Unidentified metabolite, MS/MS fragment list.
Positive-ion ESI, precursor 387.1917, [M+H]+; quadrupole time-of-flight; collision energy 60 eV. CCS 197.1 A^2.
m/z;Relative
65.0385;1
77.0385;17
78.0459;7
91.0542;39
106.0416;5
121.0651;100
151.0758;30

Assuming [M+H]+, subtracting the adduct gives 387.1917 - 1.0073 = 386.1844 Da for the neutral.
Taking C21H26N2O5 from the 88 candidates at 10 ppm (+0.7 ppm error, RDBE 10).
Working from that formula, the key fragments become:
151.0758 C9H11O2+, loss of C12H16N2O3
121.0651 C8H9O+, loss of C13H18N2O4; methoxybenzyl
106.0416 C7H6O+, loss of C14H21N2O4
91.0542 C7H7+, loss of C14H20N2O5; benzyl/tropylium
78.0459 C6H6+, loss of C15H21N2O5
77.0385 C6H5+, loss of C15H22N2O5; phenyl
Give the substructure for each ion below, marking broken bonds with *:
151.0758 *Cc1ccc(OC)cc1OC
These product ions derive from COc1cc(OC)ccc1CN(C)C(C)C(=O)Nc1ccc2c(c1)OCCO2, molecular formula C21H26N2O5.
